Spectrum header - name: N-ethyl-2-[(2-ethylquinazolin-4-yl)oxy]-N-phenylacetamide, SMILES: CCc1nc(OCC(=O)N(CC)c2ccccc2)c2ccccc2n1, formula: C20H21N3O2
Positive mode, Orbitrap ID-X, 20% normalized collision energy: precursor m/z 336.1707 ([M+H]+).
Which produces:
134.0963 7 C9H12N+
162.0913 27 C10H12NO+
175.0866 46 C10H11N2O+
187.0865 6 C11H11N2O+
215.0816 16 C12H11N2O2+
336.1703 100 C20H22N3O2+
